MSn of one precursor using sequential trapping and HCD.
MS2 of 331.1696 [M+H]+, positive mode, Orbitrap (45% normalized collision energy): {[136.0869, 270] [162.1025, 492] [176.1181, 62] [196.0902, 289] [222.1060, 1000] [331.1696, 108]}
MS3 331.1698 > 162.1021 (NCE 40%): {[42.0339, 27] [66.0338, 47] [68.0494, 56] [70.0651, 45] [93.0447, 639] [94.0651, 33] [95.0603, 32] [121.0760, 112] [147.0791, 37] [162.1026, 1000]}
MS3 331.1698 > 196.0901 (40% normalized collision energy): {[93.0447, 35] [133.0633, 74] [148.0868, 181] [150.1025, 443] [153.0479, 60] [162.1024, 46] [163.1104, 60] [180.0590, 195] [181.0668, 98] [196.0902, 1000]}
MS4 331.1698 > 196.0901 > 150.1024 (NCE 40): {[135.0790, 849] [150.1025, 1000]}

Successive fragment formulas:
C16H23N6S+ -(C7H11N3S)-> C9H12N3+
C16H23N6S+ -(C7H9N3)-> C9H14N3S+ -(CH2S)-> C8H12N3+
1. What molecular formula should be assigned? C16H22N6S
2. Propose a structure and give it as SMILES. C1CN(c2ccnc(C)n2)CCN1c1cc(CC)nc(SC)n1
